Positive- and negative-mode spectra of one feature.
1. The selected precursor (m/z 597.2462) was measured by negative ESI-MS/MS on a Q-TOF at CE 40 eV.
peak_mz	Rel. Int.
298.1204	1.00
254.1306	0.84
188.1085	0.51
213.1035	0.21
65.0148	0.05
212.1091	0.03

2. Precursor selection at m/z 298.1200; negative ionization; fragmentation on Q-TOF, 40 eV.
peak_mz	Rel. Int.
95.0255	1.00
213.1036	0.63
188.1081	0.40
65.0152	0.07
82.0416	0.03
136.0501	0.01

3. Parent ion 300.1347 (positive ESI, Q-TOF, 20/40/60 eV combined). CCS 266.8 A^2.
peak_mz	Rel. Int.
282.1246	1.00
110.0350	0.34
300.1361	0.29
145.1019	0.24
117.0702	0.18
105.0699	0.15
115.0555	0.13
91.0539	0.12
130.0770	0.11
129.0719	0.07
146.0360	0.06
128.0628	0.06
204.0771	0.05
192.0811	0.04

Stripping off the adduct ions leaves 299.1267 from 597.2462 as [2M-H]-; 299.1273 from 298.1200 as [M-H]-; 299.1274 from 300.1347 as [M+H]+.
Neutral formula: C16H17N3O3
Annotated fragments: from the [M+H]+ precursor, 282.1246 C16H16N3O2+, 145.1019 C11H13+, 117.0702 C9H9+, 110.0350 C4H4N3O+, 105.0699 C8H9+
Structure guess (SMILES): CC1(c2ccccc2)CC(C(=O)Nc2cc(C(=O)O)[nH]n2)C1
Compound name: 3-(3-methyl-3-phenylcyclobutaneamido)-1H-pyrazole-5-carboxylic acid
